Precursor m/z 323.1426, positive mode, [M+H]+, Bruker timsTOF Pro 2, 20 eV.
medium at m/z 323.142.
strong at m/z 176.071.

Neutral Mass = 322.1351
Precursor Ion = C16H23N2O3S+
Fragments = 176.071 C10H10NO2+
Formula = C16H22N2O3S
Rdbe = 7
Groups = amide, benzene ring
Smiles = CC(=O)N(C)c1ccc(C(=O)N2CC(C)S(=O)C(C)C2)cc1
